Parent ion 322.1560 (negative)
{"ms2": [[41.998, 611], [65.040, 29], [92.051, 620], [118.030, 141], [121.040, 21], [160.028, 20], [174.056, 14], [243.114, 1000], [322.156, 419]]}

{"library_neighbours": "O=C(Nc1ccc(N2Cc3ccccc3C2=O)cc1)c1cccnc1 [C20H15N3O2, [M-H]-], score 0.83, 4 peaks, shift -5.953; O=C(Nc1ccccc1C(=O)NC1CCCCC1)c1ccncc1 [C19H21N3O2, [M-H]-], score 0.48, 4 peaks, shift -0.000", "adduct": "[M-H]-", "neutral_mass": "323.1634", "candidate_formulas": "C19H21N3O2 (-0.3 ppm), C11H23ClFN7O (-1.2 ppm), C13H27Cl2N5 (-3.3 ppm); 14 CHNOPSFCl formulas within 5 ppm", "formula": "C19H21N3O2", "fragments": "243.114 C14H15N2O2-; 118.030 C7H4NO-; 92.051 C6H6N-; 41.998 CNO-", "smiles": "O=C(Nc1cccc(C(=O)NC2CCCCC2)c1)c1cccnc1", "name": "N-{3-[(cyclohexylamino)carbonyl]phenyl}nicotinamide", "instrument": "Orbitrap ID-X, MSn scans merged into one pseudo-MS2", "collision_energy": "NCE 20/40/60 merged"}
